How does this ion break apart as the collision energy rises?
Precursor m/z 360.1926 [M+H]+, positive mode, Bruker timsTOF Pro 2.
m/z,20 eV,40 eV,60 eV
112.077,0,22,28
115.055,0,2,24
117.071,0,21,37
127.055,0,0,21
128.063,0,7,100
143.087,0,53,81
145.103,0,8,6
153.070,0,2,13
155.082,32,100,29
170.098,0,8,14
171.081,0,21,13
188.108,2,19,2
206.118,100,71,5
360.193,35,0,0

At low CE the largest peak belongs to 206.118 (C12H16NO2+); by high CE, 128.063 (C10H8+) is largest.
Main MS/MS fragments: 206.118 C12H16NO2+; 188.108 C12H14NO+; 171.081 C12H11O+; 170.098 C12H12N+; 155.082 C7H11N2O2+; 153.070 C12H9+; 143.087 C11H11+; 128.063 C10H8+. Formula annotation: C19H25N3O4. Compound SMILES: O=C(O)c1ccccc1C1CCN(C(=O)NCC2CCCNC2=O)CC1.
